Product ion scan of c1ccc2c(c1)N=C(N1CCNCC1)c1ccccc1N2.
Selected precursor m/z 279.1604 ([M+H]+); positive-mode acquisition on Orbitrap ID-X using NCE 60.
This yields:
(70.0649 11.7%)
(90.0337 2.0%)
(166.0653 15.0%)
(184.0759 5.7%)
(192.0685 27.2%)
(193.0762 100.0%)
(219.0921 3.5%)
(236.1189 17.4%)
(262.1345 2.4%)
